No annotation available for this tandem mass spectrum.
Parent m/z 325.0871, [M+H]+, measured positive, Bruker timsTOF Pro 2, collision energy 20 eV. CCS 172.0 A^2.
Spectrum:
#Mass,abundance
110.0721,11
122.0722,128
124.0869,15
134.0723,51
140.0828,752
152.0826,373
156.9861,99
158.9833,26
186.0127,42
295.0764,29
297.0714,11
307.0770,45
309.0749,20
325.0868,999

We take [M+H]+, so the intact neutral weighs 325.0871 - 1.0073 = 324.0798 Da.
Accurate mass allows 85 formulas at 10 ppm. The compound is C14H14ClFN4O2 (+2.8 ppm, 9 rings plus double bonds).
Major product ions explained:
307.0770 C14H13ClFN4O+, loss of water (H2O)
186.0127 C8H6ClFNO+, loss of C6H9N3O
156.9861 C7H3ClFO+, loss of C7H12N4O
Cleavage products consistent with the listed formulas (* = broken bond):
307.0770 *CCC(CNC(=O)c1cccc(Cl)c1F)C(*)c1ncn[nH]1
186.0127 *CNC(=O)c1cccc(Cl)c1F
156.9861 *C(=O)c1cccc(Cl)c1F
Record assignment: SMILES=O=C(NCC1CCOC1c1ncn[nH]1)c1cccc(Cl)c1F; formula=C14H14ClFN4O2
